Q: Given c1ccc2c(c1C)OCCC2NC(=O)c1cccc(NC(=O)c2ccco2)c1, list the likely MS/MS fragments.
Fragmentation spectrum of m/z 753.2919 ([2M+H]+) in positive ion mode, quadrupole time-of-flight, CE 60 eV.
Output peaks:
{"x": [119.087,147.081,214.050,231.078], "h": [5,100,28,3], "ion": ["C9H11+","C10H11O+","C12H8NO3+","C12H11N2O3+"]}
